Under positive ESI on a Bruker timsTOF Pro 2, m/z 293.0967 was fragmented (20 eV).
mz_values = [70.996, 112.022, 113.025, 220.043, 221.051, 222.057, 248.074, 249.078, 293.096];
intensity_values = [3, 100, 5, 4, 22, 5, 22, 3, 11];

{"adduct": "[M+H]+", "candidate_formulas": "C11H15ClF2N4O (-2.8 ppm), C8H18F2N2O5S (-3.5 ppm), C14H16N2O3S (+4.3 ppm), C12H18FO5P (+6.3 ppm), C10H20F3O2PS (+7.0 ppm); 49 CHNOPSFCl formulas within 10 ppm", "formula": "C14H16N2O3S", "precursor_ion": "C14H17N2O3S+", "neutral_losses": "CH3NO (formamide (or NH3 + CO)) to 248.074", "rdbe": "8", "groups": "amide, benzene ring, thiazole", "smiles": "Cc1nc(COc2ccc(OC(C)C(N)=O)cc2)cs1"}
